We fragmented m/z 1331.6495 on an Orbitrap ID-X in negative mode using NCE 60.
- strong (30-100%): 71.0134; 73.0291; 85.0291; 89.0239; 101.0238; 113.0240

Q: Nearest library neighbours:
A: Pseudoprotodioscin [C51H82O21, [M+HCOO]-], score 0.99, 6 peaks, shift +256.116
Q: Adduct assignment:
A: [M+HCOO]-
Q: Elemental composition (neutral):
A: C60H102O29
Q: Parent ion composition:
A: C61H103O31-
Q: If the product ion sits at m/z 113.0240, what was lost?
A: C56H98O28
Q: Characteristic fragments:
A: 113.0240 = hexuronic-acid or hexose ring fragment
Q: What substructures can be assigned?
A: alcohol, glycoside, steroid-type tetracycle
Q: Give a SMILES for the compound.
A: CC(CCC(OC1OC(COC2OC(CO)C(O)C(O)C2O)C(O)C(O)C1OC1OC(CO)C(O)C(O)C1O)C(C)(C)O)C1CCC2(C)C3CC=C4C(CCC(OC5OC(COC6OC(CO)C(O)C(O)C6O)C(O)C(O)C5O)C4(C)C)C3(C)C(O)CC12C
Q: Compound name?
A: Mogroside V
